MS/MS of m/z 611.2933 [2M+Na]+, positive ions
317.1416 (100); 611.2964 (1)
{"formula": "C14H22N4OS", "instrument": "Bruker timsTOF Pro 2", "collision_energy": "20 eV", "ccs": "244.4"}
